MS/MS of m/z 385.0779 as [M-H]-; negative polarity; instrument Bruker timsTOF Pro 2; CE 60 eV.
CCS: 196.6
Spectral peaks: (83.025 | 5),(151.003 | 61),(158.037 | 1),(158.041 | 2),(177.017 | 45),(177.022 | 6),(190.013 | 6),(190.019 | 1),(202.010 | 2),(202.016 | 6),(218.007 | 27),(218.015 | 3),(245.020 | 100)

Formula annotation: C18H15FN4O3S. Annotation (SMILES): C=CCNC(=O)NC(=O)COc1ncnc2scc(-c3ccc(F)cc3)c12.
